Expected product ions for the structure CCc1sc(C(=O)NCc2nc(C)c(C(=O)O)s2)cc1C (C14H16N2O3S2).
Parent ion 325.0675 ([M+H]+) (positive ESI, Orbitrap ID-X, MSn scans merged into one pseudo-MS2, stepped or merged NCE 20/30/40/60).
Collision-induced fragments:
65.039 4
66.046 8
81.070 3
91.054 11
92.062 4
97.011 3 C5H5S+
109.011 3 C6H5S+
110.018 13 C6H6S+
125.042 3 C7H9S+
138.013 10 C7H6OS+
153.037 100 C8H9OS+
155.027 2 C6H7N2OS+
